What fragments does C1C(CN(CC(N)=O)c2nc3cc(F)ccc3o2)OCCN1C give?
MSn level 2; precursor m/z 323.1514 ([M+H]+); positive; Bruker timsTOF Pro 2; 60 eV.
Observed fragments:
M/Z: 112.076 165.047 138.035 179.062 111.024 95.029 82.065 70.066
relative abundance: 1.00 0.65 0.50 0.48 0.23 0.17 0.15 0.12
ion: [C6H10NO+] [C8H6FN2O+] [C7H5FNO+] [C9H8FN2O+] - - [C5H8N+] [C4H8N+]
